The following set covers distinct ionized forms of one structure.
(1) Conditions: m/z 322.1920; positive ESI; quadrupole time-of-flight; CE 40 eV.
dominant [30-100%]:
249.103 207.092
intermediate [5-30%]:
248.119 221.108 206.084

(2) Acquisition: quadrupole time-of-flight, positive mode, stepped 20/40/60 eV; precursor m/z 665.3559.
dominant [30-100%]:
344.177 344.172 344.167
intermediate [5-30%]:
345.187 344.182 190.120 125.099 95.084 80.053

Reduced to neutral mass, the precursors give 321.1847 from 322.1920 as [M+H]+, 321.1833 from 665.3559 as [2M+Na]+.
- Neutral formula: C20H23N3O
- Annotated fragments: from the [M+H]+ precursor, 249.103 C16H13N2O+; 248.119 C16H14N3+; 221.108 C15H13N2+; 207.092 C14H11N2+; 206.084 C14H10N2+
- Proposed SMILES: CCC(C)NC(=O)CCc1nc2ccccc2n1-c1ccccc1
